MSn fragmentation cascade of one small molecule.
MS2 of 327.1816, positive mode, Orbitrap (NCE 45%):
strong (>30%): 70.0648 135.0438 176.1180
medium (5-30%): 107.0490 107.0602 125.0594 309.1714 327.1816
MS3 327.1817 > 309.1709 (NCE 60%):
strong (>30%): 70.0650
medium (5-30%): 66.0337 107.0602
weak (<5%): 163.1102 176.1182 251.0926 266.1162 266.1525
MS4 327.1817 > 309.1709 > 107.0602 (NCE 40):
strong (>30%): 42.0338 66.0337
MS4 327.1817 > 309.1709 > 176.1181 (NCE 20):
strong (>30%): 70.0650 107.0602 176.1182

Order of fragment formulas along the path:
C18H23N4O2+ -(H2O)-> C18H21N4O+ -(C12H14N2O)-> C6H7N2+
C18H23N4O2+ -(H2O)-> C18H21N4O+ -(C8H7NO)-> C10H14N3+
Adduct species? [M+H]+. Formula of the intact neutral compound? C18H22N4O2. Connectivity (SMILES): COc1cccc(C(=O)NCc2nc(C)cc(N3CCCC3)n2)c1.
